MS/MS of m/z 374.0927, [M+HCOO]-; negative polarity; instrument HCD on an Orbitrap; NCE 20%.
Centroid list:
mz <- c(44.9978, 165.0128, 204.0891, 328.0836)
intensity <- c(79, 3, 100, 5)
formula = C15H15N5O2S
smiles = Cc1cc(OC2CN(C(=O)Cc3ccsc3)C2)n2ncnc2n1
